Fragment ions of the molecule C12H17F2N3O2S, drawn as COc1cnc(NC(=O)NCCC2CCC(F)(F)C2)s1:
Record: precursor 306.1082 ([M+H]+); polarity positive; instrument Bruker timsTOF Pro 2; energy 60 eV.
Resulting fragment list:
59.9904 2
60.9983 3
88.0090 100 C2H4N2S+
89.0071 13
90.0053 6
91.0544 2 C7H7+
98.9780 2
113.9886 7 C3H2N2OS+
116.0044 91
118.0000 4
131.0279 16 C4H7N2OS+
141.9836 5 C4H2N2O2S+
Ion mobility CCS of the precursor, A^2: 167.8
